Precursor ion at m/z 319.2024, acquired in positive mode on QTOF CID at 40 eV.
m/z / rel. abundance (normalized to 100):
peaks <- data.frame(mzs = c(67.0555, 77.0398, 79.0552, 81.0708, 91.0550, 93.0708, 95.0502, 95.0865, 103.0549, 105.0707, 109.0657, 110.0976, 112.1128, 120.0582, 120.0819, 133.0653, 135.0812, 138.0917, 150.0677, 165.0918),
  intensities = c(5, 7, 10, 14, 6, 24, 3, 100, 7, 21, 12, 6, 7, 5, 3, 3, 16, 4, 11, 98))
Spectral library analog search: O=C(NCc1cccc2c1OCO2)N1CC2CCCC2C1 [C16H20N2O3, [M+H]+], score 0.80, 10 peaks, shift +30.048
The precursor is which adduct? [M+H]+
Molecule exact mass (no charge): 318.1943
Top-ranked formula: C18H26N2O3
What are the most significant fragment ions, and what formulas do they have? 165.0918 C10H13O2+, 135.0812 C9H11O+, 105.0707 C8H9+, 95.0865 C7H11+, 93.0708 C7H9+
Motif-indicating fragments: 77.0398 = phenyl
Identify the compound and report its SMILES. COc1ccc(CCNC(=O)N2CCC3(CCC3)C2)c(OC)c1
Compound: N-[2-(2,4-dimethoxyphenyl)ethyl]-6-azaspiro[3.4]octane-6-carboxamide
